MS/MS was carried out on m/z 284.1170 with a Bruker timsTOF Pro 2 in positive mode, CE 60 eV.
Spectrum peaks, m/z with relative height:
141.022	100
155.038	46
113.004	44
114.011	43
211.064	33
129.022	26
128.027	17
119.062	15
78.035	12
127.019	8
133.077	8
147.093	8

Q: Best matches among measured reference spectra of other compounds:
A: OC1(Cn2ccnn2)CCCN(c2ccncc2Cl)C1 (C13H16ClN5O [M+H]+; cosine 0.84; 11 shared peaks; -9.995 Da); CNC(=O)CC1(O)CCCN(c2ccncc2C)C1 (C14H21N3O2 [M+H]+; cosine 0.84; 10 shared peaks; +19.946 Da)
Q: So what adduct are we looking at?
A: [M+H]+
Q: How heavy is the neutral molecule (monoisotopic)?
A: 283.1088
Q: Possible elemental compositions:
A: C12H23Cl2NO2 (-3.0 ppm), C13H18ClN3O2 (+3.4 ppm), C11H14FN5O3 (+5.8 ppm), C10H22ClN3O2S (-8.5 ppm); 22 CHNOPSFCl formulas within 10 ppm
Q: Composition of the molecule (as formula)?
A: C13H18ClN3O2
Q: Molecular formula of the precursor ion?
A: C13H19ClN3O2+
Q: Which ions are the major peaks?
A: 211.064 C10H12ClN2O+; 155.038 C7H8ClN2+; 141.022 C6H6ClN2+; 129.022 C5H6ClN2+; 114.011 C5H5ClN+
Q: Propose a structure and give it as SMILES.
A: CNC(=O)CC1(O)CCCN(c2ccncc2Cl)C1
